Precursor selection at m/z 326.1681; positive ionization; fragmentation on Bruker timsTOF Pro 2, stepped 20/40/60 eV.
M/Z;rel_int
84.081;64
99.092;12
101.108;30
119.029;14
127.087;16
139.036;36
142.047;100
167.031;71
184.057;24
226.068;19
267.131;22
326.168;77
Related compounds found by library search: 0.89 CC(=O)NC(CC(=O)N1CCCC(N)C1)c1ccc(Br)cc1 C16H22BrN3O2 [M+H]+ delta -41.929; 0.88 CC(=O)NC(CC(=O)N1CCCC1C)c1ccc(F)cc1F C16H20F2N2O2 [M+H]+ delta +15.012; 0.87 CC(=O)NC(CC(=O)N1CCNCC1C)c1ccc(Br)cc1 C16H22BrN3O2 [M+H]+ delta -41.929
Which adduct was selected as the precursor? [M+H]+
Anyone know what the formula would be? C16H21F2N3O2
Main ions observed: 167.031 C9H5F2O+; 142.047 C7H6F2N+; 84.081 C5H10N+
Key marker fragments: 84.081 = tetrahydropyridinium (piperidine type)
Which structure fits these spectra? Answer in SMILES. CC(=O)NC(CC(=O)N1CCCC(N)C1)c1ccc(F)cc1F
